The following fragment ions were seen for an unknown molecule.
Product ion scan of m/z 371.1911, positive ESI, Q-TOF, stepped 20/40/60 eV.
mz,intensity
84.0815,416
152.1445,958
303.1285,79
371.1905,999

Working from [M+H]+: M = 371.1911 - 1.0073 = 370.1838 Da.
How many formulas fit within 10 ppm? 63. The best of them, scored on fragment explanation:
C15H21F3N8 -0.8 ppm, 100%
C17H24F6N2 -1.5 ppm, 100%
C20H26N4OS +2.9 ppm, 100%
The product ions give C20H26N4OS and C15H21F3N8 the same support; formula: C20H26N4OS (+2.9 ppm, RDBE 10).
Fragment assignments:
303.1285 C15H19N4OS+, loss of C5H8
152.1445 C10H18N+, loss of C10H9N3OS
84.0815 C5H10N+, loss of C15H17N3OS; tetrahydropyridinium (piperidine type)
Fragment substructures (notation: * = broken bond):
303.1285 *N1CCCCC1C(=O)NCc1nnc(-c2ccccc2)s1
152.1445 *C1CCCCN1C1CCCC1
Final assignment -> 1-cyclopentyl-N-[(5-phenyl-1,3,4-thiadiazol-2-yl)methyl]piperidine-2-carboxamide, C20H26N4OS, O=C(NCc1nnc(-c2ccccc2)s1)C1CCCCN1C1CCCC1
